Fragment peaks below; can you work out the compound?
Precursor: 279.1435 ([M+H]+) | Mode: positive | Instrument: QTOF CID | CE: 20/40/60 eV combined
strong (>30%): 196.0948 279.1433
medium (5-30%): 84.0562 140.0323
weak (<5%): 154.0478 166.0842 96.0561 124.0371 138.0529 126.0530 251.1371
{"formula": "C11H17F3N4O", "smiles": "Cn1nncc1CN1CC(C(F)(F)F)OC(C)(C)C1"}
